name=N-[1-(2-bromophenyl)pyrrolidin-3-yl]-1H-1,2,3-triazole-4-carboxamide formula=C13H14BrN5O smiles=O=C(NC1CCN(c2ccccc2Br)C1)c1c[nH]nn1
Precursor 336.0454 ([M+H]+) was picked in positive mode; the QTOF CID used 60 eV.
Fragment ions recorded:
{"peaks": [[77.0393,8],[104.0501,24],[105.0584,15],[117.0580,26],[130.0662,26],[143.0742,9],[144.0815,26],[154.9499,100],[181.9608,55],[182.9588,16],[183.9770,41]]}
